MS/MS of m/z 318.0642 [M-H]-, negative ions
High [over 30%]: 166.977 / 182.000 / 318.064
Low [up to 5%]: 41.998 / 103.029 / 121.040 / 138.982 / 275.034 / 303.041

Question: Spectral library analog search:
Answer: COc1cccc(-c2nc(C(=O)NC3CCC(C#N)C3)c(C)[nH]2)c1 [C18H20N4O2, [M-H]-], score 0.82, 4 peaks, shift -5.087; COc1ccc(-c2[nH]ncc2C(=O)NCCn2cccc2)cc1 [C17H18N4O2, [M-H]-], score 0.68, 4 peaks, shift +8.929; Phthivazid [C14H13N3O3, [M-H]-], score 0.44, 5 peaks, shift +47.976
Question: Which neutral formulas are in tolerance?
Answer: C13H18FNO3S2 (+0.8 ppm), C15H14ClN3O3 (-2.8 ppm), C8H10F5N5O3 (+3.4 ppm); 34 CHNOPSFCl formulas within 5 ppm
Question: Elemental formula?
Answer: C15H14ClN3O3
Question: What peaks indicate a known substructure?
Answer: 41.998 = cyanate
Question: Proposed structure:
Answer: COc1cc(Cl)c(C=NNC(=O)c2ccncc2)cc1OC
Question: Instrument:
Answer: Orbitrap ID-X
Question: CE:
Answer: NCE 20/30/60 merged
